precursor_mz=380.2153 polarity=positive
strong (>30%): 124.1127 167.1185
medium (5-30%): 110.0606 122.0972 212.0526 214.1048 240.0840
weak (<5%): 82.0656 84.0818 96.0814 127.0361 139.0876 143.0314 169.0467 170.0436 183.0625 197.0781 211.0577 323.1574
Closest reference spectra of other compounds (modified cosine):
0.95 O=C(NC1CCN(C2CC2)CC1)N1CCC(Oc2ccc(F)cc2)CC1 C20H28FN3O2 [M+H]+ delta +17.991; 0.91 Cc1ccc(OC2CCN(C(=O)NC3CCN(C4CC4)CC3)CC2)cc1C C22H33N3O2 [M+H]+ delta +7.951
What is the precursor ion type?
[M+H]+
What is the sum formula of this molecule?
C20H27F2N3O2
Parent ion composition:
C20H28F2N3O2+
Which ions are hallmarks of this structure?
84.0818 = tetrahydropyridinium (piperidine type)
Annotation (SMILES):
O=C(NC1CCN(C2CC2)CC1)N1CCC(Oc2ccc(F)cc2F)CC1
MS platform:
Bruker timsTOF Pro 2
Energy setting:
40 eV
CCS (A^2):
194.2
